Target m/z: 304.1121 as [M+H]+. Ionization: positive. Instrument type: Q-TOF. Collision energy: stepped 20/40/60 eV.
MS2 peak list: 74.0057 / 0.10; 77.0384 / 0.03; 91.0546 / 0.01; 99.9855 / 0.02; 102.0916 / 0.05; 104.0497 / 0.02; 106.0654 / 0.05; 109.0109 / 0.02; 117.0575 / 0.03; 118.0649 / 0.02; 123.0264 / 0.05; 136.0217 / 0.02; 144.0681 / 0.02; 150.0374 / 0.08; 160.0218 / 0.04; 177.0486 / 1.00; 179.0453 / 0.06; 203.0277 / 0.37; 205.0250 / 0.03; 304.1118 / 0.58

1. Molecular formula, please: C15H17N3O2S
2. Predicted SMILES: O=C(Nc1cc(-c2ccccc2)ns1)NC1CCCOC1
